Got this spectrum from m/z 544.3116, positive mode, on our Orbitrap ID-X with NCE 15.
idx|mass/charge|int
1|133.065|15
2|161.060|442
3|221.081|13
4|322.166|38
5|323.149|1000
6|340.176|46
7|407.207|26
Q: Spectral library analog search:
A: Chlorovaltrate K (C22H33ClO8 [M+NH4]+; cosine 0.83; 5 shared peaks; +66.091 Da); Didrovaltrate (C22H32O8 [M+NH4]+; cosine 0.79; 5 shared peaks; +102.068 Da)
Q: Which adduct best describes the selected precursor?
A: [M+NH4]+
Q: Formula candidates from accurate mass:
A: C27H42O10 (0.0 ppm), C23H47ClN4O3S2 (-0.1 ppm), C22H36F2N10OS (+2.9 ppm), C22H44Cl2N6O4 (-4.4 ppm); 113 CHNOPSFCl formulas within 5 ppm
Q: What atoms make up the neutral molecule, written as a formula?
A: C27H42O10
Q: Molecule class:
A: Carboxylic acids and derivatives / Tetracarboxylic acids and derivatives
Q: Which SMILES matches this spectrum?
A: CC(=O)OC1CC2C(COC(=O)CC(C)C)=COC(OC(=O)CC(C)C)C2C1(O)COC(=O)CC(C)C
